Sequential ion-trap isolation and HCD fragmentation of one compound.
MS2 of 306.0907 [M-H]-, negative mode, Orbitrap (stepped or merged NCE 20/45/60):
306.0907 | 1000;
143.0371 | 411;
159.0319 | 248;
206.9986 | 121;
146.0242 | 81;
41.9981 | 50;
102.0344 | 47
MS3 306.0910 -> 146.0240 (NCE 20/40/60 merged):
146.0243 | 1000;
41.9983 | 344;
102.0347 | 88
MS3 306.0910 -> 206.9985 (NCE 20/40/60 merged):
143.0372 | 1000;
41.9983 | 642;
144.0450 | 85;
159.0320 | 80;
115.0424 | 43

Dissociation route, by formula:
C14H16N3O3S- -(C5H11N2)-> C9H5NO3S-
formula: C14H17N3O3S
class: Organoheterocyclic compounds > Isoquinolines and derivatives > Isoquinolones and derivatives
name: Hydroxyfasudil
smiles: O=c1[nH]ccc2c(S(=O)(=O)N3CCCNCC3)cccc12
